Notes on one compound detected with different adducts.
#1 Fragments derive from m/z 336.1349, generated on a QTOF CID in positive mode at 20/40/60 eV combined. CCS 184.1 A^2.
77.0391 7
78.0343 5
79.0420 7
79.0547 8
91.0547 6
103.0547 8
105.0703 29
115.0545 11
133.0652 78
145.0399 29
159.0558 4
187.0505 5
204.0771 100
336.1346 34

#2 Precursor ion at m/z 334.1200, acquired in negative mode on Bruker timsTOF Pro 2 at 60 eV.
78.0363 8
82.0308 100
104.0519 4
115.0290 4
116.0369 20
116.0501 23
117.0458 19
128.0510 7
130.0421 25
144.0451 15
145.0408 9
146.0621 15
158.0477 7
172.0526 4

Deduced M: 335.1276 from 336.1349 as [M+H]+; 335.1273 from 334.1200 as [M-H]-.
FORMULA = C19H17N3O3
FRAGMENTS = from the [M+H]+ precursor, 204.0771 C10H10N3O2+; 145.0399 C8H5N2O+; 133.0652 C9H9O+; 115.0545 C9H7+; 105.0703 C8H9+
SMILES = Cc1onc(-c2cccnc2)c1C(=O)NC1c2ccccc2CC1O
